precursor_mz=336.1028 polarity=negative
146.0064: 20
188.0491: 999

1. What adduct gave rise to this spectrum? [M-H]-
2. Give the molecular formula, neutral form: C15H19N3O4S
3. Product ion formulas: 188.0491 C6H10N3O2S-
4. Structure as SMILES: CC(C)n1cnc(S(=O)(=O)NCc2ccc(CC(=O)O)cc2)c1
5. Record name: 2-(4-{[1-(propan-2-yl)-1H-imidazole-4-sulfonamido]methyl}phenyl)acetic acid
6. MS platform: Bruker timsTOF Pro 2
7. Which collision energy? 20 eV
8. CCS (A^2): 170.4
